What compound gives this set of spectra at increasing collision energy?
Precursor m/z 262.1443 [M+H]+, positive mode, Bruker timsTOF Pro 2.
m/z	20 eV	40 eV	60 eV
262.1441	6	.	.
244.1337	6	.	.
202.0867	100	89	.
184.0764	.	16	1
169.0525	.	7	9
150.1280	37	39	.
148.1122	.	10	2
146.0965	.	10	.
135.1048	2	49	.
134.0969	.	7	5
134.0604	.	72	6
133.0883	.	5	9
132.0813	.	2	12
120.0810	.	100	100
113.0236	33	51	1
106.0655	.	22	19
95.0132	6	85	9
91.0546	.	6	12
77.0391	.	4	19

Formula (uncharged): C15H19NO3. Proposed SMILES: CC(C)c1ccc(N(C)C(=O)C2(C(=O)O)CC2)cc1.
